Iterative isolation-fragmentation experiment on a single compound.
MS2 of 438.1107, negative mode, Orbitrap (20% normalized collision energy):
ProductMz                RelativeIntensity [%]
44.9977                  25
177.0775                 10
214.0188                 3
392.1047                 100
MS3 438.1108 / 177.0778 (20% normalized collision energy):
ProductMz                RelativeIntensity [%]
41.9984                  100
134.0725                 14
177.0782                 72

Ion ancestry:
C19H22Cl2N5O3-, minus C11H13Cl2NO2 gives C8H9N4O-
adduct: [M+HCOO]-
formula: C18H21Cl2N5O
smiles: Cc1nc2n(n1)CC(NC(=O)N1CCCC1c1ccc(Cl)c(Cl)c1)CC2
